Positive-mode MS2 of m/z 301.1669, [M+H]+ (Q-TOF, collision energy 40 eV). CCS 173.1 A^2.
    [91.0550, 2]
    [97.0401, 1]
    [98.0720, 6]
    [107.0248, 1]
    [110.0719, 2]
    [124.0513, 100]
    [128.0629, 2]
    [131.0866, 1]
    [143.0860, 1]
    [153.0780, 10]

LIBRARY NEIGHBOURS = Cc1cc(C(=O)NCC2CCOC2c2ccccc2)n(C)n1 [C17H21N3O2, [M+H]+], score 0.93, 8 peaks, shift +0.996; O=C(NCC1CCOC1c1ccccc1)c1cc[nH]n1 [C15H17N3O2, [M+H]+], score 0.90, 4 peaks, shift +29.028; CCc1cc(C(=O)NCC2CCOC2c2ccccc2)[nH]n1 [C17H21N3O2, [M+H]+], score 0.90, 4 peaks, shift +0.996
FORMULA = C16H20N4O2
FRAGMENTS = 153.0780 C6H9N4O+; 124.0513 C5H6N3O+; 98.0720 C4H8N3+
SMILES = Cn1ncc(C(=O)NCC2CCOC2c2ccccc2)c1N
NAME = 5-amino-1-methyl-N-{[(2R,3S)-2-phenyloxolan-3-yl]methyl}-1H-pyrazole-4-carboxamide
